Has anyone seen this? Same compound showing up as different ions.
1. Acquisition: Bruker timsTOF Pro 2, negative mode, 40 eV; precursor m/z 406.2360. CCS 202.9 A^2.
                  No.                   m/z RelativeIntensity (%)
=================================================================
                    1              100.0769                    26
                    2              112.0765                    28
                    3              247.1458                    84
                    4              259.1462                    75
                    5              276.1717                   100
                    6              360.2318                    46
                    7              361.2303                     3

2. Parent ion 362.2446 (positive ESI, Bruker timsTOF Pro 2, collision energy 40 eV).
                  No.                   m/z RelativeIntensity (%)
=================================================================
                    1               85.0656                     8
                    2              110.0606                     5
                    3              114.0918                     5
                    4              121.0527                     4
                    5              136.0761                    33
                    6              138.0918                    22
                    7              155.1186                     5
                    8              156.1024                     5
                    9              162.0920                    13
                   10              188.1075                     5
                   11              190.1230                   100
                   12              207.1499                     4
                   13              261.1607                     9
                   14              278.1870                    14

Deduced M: 361.2378 from 406.2360 as [M+HCOO]-; 361.2373 from 362.2446 as [M+H]+.
Formula: C20H31N3O3
Fragments: from the [M+HCOO]- precursor, 360.2318 C20H30N3O3-; 276.1717 C15H22N3O2-; 259.1462 C15H19N2O2-; 247.1458 C14H19N2O2-; 112.0765 C6H10NO-
Name: N-(2-{[1-(2-methoxyphenyl)piperidin-4-yl]carbamoyl}ethyl)-3-methylbutanamide
Smiles: COc1ccccc1N1CCC(NC(=O)CCNC(=O)CC(C)C)CC1
